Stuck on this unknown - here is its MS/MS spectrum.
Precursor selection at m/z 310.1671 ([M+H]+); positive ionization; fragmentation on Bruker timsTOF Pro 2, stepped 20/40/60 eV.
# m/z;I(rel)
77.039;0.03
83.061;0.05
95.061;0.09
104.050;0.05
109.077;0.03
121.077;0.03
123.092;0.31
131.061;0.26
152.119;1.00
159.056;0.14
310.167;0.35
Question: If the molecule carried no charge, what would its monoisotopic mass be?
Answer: 309.1590
Question: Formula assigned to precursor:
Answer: C17H20N5O+
Question: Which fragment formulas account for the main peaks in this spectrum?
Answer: 159.056 C9H7N2O+, 152.119 C8H14N3+, 131.061 C8H7N2+, 123.092 C7H11N2+, 109.077 C6H9N2+, 104.050 C7H6N+, 95.061 C5H7N2+, 83.061 C4H7N2+
Question: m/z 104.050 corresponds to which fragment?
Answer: C7H6N+
Question: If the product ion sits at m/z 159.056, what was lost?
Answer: C8H13N3
Question: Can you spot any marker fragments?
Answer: 77.039 = phenyl
Question: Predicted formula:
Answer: C17H19N5O
Question: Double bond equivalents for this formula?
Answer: 11
Question: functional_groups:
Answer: amide; benzene ring; pyrrolidine; imidazole; pyrazole
Question: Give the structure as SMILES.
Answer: Cn1ccnc1C1CCN(C(=O)Cc2n[nH]c3ccccc23)C1
Question: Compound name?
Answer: 2-(1H-indazol-3-yl)-1-[3-(1-methyl-1H-imidazol-2-yl)pyrrolidin-1-yl]ethan-1-one
